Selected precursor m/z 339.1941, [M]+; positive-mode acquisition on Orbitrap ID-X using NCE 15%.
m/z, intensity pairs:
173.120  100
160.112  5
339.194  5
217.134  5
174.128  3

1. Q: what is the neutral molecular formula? C20H25N3O2
2. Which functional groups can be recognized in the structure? methoxy; aniline nitrogen; urea; benzene ring
3. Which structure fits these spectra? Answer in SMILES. COc1ccccc1NC(=O)NCCc1ccc2c(c1)CCCN2C
